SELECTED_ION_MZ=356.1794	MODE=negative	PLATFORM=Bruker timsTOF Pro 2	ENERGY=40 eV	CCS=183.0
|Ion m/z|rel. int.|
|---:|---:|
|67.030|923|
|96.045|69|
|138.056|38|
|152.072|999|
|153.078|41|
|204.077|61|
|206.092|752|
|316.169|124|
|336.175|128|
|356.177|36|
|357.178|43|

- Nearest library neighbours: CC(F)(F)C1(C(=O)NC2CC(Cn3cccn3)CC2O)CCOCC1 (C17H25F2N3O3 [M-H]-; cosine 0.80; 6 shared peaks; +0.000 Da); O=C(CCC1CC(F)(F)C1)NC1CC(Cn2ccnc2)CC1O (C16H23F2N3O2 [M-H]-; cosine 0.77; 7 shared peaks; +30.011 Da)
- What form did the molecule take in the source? [M-H]-
- Mass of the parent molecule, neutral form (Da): 357.1864
- Suggest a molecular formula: C17H25F2N3O3
- Main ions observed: 336.175 C17H23FN3O3-, 316.169 C17H22N3O3-, 206.092 C10H12N3O2-, 96.045 C5H6NO-, 67.030 C3H3N2-
- Functional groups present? amide, alcohol, imidazole
- Structural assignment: C(C1CC(O)C(NC(=O)C2(C(C)(F)F)CCOCC2)C1)n1ccnc1
